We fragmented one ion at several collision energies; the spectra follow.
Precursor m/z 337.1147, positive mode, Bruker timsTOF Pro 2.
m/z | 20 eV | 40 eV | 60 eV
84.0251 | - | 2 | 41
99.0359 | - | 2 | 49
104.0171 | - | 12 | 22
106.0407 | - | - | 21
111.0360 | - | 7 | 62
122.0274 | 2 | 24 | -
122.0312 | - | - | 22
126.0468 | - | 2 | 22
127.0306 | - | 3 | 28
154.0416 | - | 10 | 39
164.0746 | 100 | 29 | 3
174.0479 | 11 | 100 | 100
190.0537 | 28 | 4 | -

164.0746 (C6H14NO2S+) dominates at low energy and 174.0479 (C6H6F2N3O+) at high energy.
Q: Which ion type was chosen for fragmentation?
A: [M+H]+
Q: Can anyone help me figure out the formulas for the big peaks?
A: 190.0537 C7H12NO3S+; 174.0479 C6H6F2N3O+; 164.0746 C6H14NO2S+; 154.0416 C6H5FN3O+; 126.0468 C5H5FN3+; 122.0274 C3H8NO2S+; 104.0171 C3H6NOS+
Q: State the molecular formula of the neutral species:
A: C12H18F2N4O3S
Q: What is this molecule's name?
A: N-[1-(2,2-difluoroethyl)-1H-pyrazol-4-yl]-7-methyl-1,1-dioxo-1lambda6,4-thiazepane-4-carboxamide
Q: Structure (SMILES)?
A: CC1CCN(C(=O)Nc2cnn(CC(F)F)c2)CCS1(=O)=O
